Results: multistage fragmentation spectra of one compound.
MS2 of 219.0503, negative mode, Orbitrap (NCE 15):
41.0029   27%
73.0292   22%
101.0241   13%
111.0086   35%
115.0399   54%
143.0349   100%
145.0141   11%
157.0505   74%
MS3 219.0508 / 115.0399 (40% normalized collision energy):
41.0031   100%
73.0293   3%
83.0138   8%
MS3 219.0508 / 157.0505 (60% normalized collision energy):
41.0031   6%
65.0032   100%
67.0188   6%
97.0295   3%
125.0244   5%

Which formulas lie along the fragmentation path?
C8H11O7-, minus C3H4O4 gives C5H7O3-
C8H11O7-, minus CH2O3 gives C7H9O4-
Which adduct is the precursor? [M-H]-. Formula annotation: C8H12O7. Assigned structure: COC(=O)CC(O)(CC(=O)O)C(=O)OC. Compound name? dimethyl.
